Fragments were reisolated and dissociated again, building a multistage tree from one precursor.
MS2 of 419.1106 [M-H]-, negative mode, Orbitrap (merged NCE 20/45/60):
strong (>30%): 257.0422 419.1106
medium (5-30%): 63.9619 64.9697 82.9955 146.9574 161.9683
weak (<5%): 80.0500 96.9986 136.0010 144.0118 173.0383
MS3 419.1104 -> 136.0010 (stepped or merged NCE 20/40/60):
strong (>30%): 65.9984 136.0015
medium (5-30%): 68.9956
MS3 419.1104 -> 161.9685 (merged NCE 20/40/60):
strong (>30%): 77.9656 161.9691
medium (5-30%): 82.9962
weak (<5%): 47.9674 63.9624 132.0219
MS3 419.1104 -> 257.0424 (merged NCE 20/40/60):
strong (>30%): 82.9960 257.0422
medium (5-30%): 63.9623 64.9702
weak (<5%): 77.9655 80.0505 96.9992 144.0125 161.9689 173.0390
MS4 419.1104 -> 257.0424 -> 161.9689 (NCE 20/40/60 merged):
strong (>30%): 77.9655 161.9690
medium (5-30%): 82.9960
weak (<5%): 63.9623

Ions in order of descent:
C20H23N2O4S2- -(C16H19NO2)-> C4H4NO2S2-
C20H23N2O4S2- -(C10H10O2)-> C10H13N2O2S2- -(C6H9N)-> C4H4NO2S2-
formula: C20H24N2O4S2
smiles: CCOc1ccc(CC(=O)N2CC3CC2CC3NS(=O)(=O)c2cccs2)cc1
